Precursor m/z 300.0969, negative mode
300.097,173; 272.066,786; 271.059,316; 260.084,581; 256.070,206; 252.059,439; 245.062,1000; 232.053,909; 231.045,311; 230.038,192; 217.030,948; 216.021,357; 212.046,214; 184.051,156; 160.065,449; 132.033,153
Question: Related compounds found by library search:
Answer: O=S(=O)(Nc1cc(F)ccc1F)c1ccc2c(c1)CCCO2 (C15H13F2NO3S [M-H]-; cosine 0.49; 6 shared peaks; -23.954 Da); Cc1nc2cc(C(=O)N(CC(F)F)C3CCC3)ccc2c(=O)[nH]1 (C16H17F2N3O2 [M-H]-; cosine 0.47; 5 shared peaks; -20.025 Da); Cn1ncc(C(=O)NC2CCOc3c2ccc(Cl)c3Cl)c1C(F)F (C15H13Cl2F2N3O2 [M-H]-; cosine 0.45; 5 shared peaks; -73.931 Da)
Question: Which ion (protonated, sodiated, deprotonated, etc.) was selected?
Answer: [M-H]-
Question: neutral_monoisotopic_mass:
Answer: 301.1038
Question: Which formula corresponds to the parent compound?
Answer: C13H14F3N3O2
Question: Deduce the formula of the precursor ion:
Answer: C13H13F3N3O2-
Question: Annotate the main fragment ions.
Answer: 272.066 C11H9F3N3O2-, 260.084 C13H11FN3O2-, 245.062 C12H8FN3O2-, 232.053 C11H7FN3O2-, 160.065 C9H8N2O-
Question: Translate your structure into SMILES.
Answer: c12cc(C(=O)N(C)CC(F)(F)F)ccc1n(CC)c(=O)[nH]2
Question: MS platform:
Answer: Bruker timsTOF Pro 2
Question: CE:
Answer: 40 eV
Question: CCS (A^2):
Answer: 167.8
